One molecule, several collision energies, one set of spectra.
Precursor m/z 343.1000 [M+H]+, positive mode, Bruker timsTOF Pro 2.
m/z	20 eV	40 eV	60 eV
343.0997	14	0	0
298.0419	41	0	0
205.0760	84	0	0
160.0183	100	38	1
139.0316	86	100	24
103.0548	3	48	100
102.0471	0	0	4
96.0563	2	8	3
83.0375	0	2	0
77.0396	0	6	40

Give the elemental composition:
C14H19ClN4O2S
Can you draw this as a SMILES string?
C(Cc1cn(C(C)c2ccccc2Cl)nn1)S(=O)(=O)N(C)C
